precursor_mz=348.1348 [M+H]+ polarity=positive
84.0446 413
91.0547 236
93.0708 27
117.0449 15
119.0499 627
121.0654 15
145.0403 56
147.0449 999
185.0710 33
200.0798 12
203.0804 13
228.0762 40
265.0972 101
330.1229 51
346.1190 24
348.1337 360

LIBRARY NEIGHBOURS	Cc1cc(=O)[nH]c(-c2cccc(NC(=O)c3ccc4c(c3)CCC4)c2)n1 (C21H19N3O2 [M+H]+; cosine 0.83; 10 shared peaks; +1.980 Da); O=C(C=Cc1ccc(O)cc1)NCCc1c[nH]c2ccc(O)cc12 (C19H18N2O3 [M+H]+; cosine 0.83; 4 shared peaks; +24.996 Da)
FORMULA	C20H17N3O3
PRECURSOR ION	C20H18N3O3+
FRAGMENTS	330.1229 C20H16N3O2+, 228.0762 C12H10N3O2+, 147.0449 C9H7O2+, 119.0499 C8H7O+, 91.0547 C7H7+
GROUPS	amide; benzene ring; pyrimidine
SMILES	Cc1cc(=O)[nH]c(-c2cccc(NC(=O)c3ccc4c(c3)COC4)c2)n1
INSTRUMENT	Bruker timsTOF Pro 2
COLLISION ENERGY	40 eV
CCS	191.9
